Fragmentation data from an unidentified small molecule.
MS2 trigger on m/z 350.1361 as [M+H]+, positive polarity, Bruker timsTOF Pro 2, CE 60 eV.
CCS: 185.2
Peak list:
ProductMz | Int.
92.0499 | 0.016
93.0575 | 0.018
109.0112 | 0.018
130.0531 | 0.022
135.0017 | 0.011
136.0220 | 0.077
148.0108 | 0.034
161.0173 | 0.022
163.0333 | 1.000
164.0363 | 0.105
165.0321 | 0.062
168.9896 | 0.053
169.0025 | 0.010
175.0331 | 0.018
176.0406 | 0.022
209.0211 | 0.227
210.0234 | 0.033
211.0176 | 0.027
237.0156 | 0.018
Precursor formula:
C17H24N3OS2+
Peak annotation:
209.0211 C9H9N2S2+; 163.0333 C8H7N2S+
Interpret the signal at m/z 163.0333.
C8H7N2S+
Fragment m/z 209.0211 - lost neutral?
C8H15NO
Which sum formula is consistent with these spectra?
C17H23N3OS2
What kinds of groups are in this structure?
amide; thioether; thiophene; pyrimidine
Give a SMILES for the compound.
Cc1sc2ncnc(SCC(=O)N(C)C3CCCCC3)c2c1C
